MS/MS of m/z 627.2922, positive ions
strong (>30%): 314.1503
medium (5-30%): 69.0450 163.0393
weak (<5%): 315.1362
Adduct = [2M+H]+
Formula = C17H19N3O3
Fragments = 314.1503 C17H20N3O3+; 163.0393 C9H7O3+; 69.0450 C3H5N2+
Smiles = C1(n2ccnc2)CCCC1NC(=O)c1ccc(CC(=O)O)cc1
Instrument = Bruker timsTOF Pro 2
Collision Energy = 40 eV
Ccs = 232.4
